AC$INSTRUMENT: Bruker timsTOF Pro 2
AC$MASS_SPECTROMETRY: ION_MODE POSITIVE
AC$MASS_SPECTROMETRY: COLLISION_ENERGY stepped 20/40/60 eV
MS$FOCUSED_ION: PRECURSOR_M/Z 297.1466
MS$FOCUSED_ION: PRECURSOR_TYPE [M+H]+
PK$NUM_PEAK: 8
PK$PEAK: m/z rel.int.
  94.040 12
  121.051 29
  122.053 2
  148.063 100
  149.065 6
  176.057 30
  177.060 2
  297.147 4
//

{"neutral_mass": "296.1386", "precursor_ion": "C15H17N6O+", "fragments": "176.057 C7H6N5O+, 148.063 C6H6N5+, 121.051 C5H5N4+", "formula": "C15H16N6O", "rdbe": "11", "groups": "amide; aniline nitrogen; benzene ring", "smiles": "CCc1ccccc1NC(=O)CNc1nccn2cnnc12"}
